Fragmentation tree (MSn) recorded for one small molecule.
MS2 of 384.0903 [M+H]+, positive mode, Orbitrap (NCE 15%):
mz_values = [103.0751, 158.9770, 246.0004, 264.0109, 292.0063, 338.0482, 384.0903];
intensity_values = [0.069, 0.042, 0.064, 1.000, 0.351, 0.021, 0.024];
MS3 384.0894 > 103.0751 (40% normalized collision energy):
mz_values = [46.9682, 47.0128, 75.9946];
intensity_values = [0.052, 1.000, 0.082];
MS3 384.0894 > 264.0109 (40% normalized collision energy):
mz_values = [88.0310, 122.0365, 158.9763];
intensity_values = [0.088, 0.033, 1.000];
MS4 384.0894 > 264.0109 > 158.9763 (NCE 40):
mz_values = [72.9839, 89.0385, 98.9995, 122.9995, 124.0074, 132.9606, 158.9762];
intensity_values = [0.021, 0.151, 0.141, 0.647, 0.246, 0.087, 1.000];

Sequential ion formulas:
C15H25Cl2NO4P+ -(C10H14Cl2NO2P)-> C5H11O2+
C15H25Cl2NO4P+ -(C5H12O3)-> C10H13Cl2NOP+ -(C3H8NOP)-> C7H5Cl2+
1. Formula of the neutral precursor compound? C15H24Cl2NO4P
2. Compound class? Halobenzenes
3. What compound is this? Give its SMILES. CCOC(OCC)P(=O)(O)CCCNCc1ccc(Cl)c(Cl)c1
